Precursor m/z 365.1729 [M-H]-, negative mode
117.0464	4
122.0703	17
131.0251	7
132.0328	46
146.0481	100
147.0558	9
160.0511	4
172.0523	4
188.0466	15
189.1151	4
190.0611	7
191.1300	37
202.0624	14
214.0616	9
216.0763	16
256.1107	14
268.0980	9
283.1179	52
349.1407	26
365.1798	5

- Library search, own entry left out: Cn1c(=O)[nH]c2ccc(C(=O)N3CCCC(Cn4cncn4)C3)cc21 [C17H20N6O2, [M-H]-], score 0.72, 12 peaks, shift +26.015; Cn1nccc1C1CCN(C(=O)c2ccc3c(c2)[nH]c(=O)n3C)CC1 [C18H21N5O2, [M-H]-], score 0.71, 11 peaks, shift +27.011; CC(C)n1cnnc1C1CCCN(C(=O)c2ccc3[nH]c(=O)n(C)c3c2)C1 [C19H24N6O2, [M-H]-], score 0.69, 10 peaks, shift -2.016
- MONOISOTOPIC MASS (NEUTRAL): 366.1804
- Empirical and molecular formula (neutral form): C19H22N6O2
- Composition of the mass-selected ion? C19H21N6O2-
- Annotation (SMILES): Cn1c(=O)[nH]c2cc(C(=O)N3CCCC(c4nnc5n4CCC5)C3)ccc21
- MS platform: Bruker timsTOF Pro 2
- Which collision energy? 60 eV
- Collision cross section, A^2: 197.0
